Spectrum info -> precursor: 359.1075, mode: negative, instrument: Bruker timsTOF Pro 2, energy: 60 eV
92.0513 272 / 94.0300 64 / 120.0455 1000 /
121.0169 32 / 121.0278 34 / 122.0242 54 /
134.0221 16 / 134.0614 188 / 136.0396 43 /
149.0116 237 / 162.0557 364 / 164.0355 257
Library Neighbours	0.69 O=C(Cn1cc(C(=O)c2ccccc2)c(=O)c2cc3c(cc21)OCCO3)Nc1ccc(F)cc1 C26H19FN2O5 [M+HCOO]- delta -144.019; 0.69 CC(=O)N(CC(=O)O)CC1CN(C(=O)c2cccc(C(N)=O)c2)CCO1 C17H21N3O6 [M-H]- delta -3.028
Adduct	[M-H]-
Formula	C18H20N2O4S
Precursor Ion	C18H19N2O4S-
Fragments	162.0557 C9H8NO2-, 134.0614 C8H8NO-, 120.0455 C7H6NO-, 92.0513 C6H6N-
Groups	amide, methoxy, aniline nitrogen, sulfonamide, benzene ring
Smiles	COc1ccc(NC(C)=O)cc1S(=O)(=O)N1CCCc2ccccc21
Name	N-[4-methoxy-3-(1,2,3,4-tetrahydroquinoline-1-sulfonyl)phenyl]acetamide
